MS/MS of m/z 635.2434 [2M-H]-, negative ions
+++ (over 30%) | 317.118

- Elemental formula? C13H22N2O5S
- Looking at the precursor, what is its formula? C26H43N4O10S2-
- Which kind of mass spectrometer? Bruker timsTOF Pro 2
- Collision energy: 20 eV
- Collision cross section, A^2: 240.5
